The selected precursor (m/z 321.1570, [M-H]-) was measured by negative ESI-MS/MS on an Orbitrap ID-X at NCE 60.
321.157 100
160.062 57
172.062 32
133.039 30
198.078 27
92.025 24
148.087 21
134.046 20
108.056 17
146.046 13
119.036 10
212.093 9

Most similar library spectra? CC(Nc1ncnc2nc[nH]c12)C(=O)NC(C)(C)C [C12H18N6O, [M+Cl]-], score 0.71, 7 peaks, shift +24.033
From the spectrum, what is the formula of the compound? C16H18N8
Peak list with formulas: 198.078 C10H8N5-, 172.062 C8H6N5-, 160.062 C7H6N5-, 148.087 C8H10N3-, 134.046 C5H4N5-, 133.039 C5H3N5-, 108.056 C5H6N3-, 92.025 C4H2N3-
Functional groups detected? pyrrolidine; imidazole; pyrimidine
Assigned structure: Cc1cc(N2CC3CN(c4ncnc5nc[nH]c45)CC3C2)ncn1
